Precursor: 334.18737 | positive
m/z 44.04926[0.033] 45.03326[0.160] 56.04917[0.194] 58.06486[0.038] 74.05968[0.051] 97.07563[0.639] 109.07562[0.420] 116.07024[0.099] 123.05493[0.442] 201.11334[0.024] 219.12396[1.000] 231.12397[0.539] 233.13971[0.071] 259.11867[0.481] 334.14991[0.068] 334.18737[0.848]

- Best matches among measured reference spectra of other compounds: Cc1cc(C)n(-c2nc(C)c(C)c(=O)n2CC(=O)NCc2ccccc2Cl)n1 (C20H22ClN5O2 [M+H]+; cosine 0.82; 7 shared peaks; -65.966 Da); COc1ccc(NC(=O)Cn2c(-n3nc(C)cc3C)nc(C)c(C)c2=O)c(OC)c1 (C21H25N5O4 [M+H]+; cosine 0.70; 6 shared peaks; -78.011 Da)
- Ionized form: [M+H]+
- What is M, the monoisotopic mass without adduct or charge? 333.1801
- Possible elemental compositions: C16H23N5O3 (0.0 ppm), C16H31NO2S2 (+1.4 ppm), C12H27F3N3O2P (+2.4 ppm), C15H27NO7 (+4.0 ppm); 13 CHNOPSFCl formulas within 5 ppm
- Identify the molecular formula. C16H23N5O3
- Canonical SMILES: CCc1cc(=O)n(CC(=O)NCCOC)c(-n2nc(C)cc2C)n1
- Proposed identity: 2-(2-(3,5-dimethyl-1H-pyrazol-1-yl)-4-ethyl-6-oxopyrimidin-1(6H)-yl)-N-(2-methoxyethyl)acetamide
- Instrument: Orbitrap ID-X
- Collision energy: NCE 20/30/45/60 merged
